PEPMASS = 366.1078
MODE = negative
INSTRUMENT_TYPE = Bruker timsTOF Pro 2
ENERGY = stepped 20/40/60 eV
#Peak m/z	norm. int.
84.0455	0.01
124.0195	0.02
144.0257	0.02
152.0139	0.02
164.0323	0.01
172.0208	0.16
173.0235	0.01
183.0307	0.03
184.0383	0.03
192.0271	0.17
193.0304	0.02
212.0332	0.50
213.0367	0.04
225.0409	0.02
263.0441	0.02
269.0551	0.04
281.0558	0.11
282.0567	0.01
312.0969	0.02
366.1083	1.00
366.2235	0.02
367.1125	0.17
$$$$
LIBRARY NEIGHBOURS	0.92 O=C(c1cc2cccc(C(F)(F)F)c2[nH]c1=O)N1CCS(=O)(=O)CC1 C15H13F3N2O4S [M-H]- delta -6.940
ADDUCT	[M-H]-
FORMULA	C17H16F3N3O3
GROUPS	amide; lactam; benzene ring; pyridine; trifluoromethyl
SMILES	CN1CCN(C(=O)c2cc3cccc(C(F)(F)F)c3[nH]c2=O)CCC1=O
